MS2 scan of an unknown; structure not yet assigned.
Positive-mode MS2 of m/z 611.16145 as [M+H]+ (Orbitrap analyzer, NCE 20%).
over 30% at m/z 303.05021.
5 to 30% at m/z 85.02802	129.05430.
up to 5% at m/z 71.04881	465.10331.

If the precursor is [M+H]+, then M = 611.16145 - 1.0073 = 610.1542 Da.
Formula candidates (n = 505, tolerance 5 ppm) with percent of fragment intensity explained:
C28H34O11S2 -0.1 ppm, 100%
C20H30N6O14S +0.2 ppm, 100%
C27H30O16 +1.3 ppm, 100%
Parsimony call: C27H30O16 (+1.3 ppm, RDBE 13) beats C28H34O11S2, which covers the fragments equally but needs more heteroatom kinds.
Explained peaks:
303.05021 C15H11O7+, loss of C12H20O9
129.05430 C6H9O3+, loss of C21H22O13
85.02802 C4H5O2+, loss of C23H26O14
NP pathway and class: Shikimates and Phenylpropanoids / Flavonoids
Result: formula C27H30O16, SMILES CC1OC(OCC2OC(Oc3c(-c4ccc(O)c(O)c4)oc4cc(O)cc(O)c4c3=O)C(O)C(O)C2O)C(O)C(O)C1O
